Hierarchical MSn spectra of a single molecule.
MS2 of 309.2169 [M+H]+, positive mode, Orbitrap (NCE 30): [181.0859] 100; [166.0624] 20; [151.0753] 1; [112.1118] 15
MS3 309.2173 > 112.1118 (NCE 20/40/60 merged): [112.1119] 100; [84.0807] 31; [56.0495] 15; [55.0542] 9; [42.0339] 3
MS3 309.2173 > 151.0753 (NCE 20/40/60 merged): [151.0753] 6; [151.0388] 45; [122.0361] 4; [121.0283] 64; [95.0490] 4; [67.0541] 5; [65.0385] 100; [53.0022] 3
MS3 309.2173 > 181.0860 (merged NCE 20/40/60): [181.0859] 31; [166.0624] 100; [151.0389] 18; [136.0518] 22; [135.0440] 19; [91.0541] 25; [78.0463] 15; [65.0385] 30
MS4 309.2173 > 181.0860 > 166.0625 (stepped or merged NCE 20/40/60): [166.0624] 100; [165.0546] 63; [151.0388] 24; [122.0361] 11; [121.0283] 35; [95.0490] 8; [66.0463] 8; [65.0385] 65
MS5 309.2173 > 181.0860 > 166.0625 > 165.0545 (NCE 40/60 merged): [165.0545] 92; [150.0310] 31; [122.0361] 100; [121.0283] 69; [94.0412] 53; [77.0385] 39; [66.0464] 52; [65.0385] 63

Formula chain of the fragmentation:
C17H29N2O3+ -(C10H15NO3)-> C7H14N+
C17H29N2O3+ -(C8H18N2O)-> C9H11O2+
C17H29N2O3+ -(C7H16N2)-> C10H13O3+ -(CH3)-> C9H10O3+ -(H)-> C9H9O3+
Q: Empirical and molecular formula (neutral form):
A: C17H28N2O3
Q: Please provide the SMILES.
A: CCN1CCCC1CNCc1ccc(OC)c(OC)c1OC
